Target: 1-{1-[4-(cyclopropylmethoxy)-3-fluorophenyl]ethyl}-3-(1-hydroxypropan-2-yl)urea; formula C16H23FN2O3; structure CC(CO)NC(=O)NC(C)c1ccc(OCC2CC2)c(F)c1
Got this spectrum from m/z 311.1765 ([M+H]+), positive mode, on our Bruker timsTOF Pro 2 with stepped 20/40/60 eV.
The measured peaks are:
ProductMz | relative abundance | Ion
76.0759 | 19 | C3H10NO+
91.0548 | 22 | C7H7+
95.0298 | 3 | C6H4F+
109.0456 | 15 | C7H6F+
111.0611 | 7 | C7H8F+
119.0499 | 4 | 
119.0823 | 5 | C4H11N2O2+
139.0562 | 100 | C8H8FO+
193.1028 | 47 | C12H14FO+
311.1766 | 2 | C16H24FN2O3+
CCS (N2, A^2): 177.0
